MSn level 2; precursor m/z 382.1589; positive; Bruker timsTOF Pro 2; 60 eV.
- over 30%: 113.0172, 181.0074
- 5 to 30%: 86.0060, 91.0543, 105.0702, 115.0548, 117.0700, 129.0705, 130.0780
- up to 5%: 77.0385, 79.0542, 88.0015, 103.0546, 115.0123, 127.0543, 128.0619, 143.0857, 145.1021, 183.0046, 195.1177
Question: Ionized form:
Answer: [M+H]+
Question: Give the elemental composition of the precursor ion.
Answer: C21H24N3O2S+
Question: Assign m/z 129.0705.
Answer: C10H9+
Question: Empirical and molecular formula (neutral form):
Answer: C21H23N3O2S
Question: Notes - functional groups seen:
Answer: amide; thioether; benzene ring; pyrimidine
Question: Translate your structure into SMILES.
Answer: Cc1ccccc1C1CC(N(C(=O)c2cnc3n(c2=O)CCS3)C2CC2)C1
